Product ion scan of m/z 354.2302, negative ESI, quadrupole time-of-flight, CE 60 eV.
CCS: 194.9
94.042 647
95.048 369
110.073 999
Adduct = [M-H]-
Candidate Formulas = C20H29N5O (+0.7 ppm), C16H34FNO6 (+1.3 ppm), C16H35ClFN3O2 (-7.6 ppm); 19 CHNOPSFCl formulas within 10 ppm
Formula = C20H29N5O
Fragments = 110.073 C5H8N3-, 95.048 C6H7O-, 94.042 C4H4N3-
Groups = amide, tertiary amine, benzene ring, piperidine
Smiles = CC(C)c1nncn1CCNC(=O)C1CCCCN1Cc1ccccc1
